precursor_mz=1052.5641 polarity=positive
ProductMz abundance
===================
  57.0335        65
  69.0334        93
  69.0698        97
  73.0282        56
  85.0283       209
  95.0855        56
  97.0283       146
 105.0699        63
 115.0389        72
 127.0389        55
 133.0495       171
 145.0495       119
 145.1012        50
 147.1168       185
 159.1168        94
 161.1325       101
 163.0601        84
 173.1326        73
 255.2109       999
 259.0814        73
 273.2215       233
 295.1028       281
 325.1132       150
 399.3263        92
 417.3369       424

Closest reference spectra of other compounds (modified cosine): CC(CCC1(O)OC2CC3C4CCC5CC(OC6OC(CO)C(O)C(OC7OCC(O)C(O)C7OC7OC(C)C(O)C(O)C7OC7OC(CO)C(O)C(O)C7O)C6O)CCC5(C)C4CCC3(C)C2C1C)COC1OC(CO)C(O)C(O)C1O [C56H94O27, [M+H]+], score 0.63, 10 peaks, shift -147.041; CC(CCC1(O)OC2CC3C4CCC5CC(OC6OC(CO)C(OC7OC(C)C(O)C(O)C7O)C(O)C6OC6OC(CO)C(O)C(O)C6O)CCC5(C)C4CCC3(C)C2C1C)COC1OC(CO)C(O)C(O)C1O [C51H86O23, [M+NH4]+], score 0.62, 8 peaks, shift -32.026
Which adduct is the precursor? [M+NH4]+
Determine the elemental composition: C50H82O22
MS2 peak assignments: 417.3369 C27H45O3+; 273.2215 C19H29O+; 255.2109 C19H27+
npclassifier: Terpenoids > Steroids
Q: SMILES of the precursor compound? CC1CCC2(OC1)OC1CC3C4CCC5CC(OC6OC(CO)C(OC7OC(COC8OCC(O)C(O)C8O)C(OC8OC(CO)C(O)C(O)C8O)C(O)C7O)C(O)C6O)CCC5(C)C4CCC3(C)C1C2C
In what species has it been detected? Asparagus filicinus
Instrument: Orbitrap ID-X, MSn scans merged into one pseudo-MS2
CE: NCE 15/20/40/60 merged
